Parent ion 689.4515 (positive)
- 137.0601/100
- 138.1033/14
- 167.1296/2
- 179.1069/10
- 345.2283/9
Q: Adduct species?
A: [2M+H]+
Q: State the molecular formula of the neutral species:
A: C19H28N4O2
Q: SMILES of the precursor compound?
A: COc1cc(CNCc2nnc3n2CCCCC3)ccc1OC(C)C
Q: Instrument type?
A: Bruker timsTOF Pro 2
Q: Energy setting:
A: 60 eV
Q: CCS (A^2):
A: 262.1
